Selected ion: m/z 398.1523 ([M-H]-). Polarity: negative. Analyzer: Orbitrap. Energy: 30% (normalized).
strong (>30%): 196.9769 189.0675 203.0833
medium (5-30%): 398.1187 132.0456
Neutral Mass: 399.1594
Formula: C21H22FN3O4
Precursor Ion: C21H21FN3O4-
Smiles: CCn1c(=O)c2ccccc2n(CC(=O)NC(C)c2cc(F)ccc2OC)c1=O
